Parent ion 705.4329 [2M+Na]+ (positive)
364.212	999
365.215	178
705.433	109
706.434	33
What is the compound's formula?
C19H27N5O
Instrument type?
Bruker timsTOF Pro 2
Which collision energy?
20 eV
Collision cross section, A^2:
267.6
